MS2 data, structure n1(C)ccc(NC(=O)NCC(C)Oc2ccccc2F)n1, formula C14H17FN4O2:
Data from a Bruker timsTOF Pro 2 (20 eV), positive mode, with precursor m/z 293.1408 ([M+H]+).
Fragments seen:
[181.109,100] <C8H13N4O+>
[170.098,76] <C9H13FNO+>
[293.141,57] <C14H18FN4O2+>
[124.051,42] <C5H6N3O+>
[98.071,11] <C4H8N3+>
CCS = 164.7
